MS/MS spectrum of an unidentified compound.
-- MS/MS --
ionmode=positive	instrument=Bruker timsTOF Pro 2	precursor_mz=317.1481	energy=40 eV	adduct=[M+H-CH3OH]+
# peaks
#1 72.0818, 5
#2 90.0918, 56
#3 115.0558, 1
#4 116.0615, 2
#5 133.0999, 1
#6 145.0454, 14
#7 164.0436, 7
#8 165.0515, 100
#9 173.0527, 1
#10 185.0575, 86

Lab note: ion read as [M+H-CH3OH]+, so M = 317.1481 + 31.0189 = 348.1670 Da.
At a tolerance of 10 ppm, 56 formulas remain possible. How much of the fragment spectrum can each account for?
C11H21FN8O4 +0.2 ppm, 77%
C12H25N6O4P -1.3 ppm, 77%
C14H20N8O3 +3.5 ppm, 78%
C18H24N2O5 -4.3 ppm, 78%
C13H27F3N2O3S -6.9 ppm, 78%
Product-ion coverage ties C18H24N2O5 with C14H20N8O3; formula assigned as C18H24N2O5 (-4.3 ppm, RDBE 8).
With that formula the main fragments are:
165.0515 C9H9O3+, loss of C8H12N2O
164.0436 C9H8O3+, loss of C8H13N2O
Spectrum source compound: COc1ccc(OC)c(CC(=O)N2CCC(CN3CCOC3=O)C2)c1, C18H24N2O5.
